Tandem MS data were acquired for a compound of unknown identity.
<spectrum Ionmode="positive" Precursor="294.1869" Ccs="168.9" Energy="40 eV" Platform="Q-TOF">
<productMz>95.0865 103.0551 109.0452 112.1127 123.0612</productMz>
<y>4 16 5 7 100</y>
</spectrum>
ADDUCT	[M+H]+
FORMULA	C17H24FNO2
SMILES	CC1CC(CNC(=O)CC(C)c2ccc(F)cc2)C(C)O1
NAME	N-[(2,5-dimethyloxolan-3-yl)methyl]-3-(4-fluorophenyl)butanamide
